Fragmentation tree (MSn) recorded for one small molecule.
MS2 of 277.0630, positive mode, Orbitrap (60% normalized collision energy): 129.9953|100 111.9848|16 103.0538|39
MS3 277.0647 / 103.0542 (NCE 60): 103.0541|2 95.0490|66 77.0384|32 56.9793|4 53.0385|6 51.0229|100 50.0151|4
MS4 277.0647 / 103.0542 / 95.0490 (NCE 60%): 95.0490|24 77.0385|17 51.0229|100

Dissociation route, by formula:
C13H13N2O3S+, minus C5H6N2O3S gives C8H7+
Question: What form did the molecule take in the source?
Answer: [M+H]+
Question: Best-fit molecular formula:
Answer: C13H12N2O3S
Question: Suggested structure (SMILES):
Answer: O=C(NCC(C(=O)O)c1ccccc1)c1cscn1
